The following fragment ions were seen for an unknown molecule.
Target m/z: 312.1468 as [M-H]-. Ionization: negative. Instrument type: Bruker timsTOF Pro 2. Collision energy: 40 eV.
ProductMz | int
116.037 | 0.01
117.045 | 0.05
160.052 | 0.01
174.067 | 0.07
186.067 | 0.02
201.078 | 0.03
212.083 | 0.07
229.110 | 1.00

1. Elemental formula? C16H19N5O2
2. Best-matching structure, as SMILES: O=C(NC1CC1)NC1CCN(C(=O)c2cccc3[nH]cnc23)C1
3. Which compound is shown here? 1-[1-(1H-1,3-benzodiazole-4-carbonyl)pyrrolidin-3-yl]-3-cyclopropylurea
